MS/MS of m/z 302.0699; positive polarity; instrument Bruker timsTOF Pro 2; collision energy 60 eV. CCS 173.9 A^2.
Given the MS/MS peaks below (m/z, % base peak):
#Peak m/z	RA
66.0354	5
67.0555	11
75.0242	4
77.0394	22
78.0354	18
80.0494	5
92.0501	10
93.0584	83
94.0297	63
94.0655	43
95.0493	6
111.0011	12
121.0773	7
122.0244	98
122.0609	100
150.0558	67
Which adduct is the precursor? [M+H]+
Empirical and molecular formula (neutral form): C15H12ClN3O2
What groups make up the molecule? benzene ring, aryl chloride
Which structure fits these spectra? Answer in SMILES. Clc1cccc(-c2noc(-c3coc(C4CCC4)n3)n2)c1
Name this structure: 3-(3-chlorophenyl)-5-(2-cyclobutyl-1,3-oxazol-4-yl)-1,2,4-oxadiazole
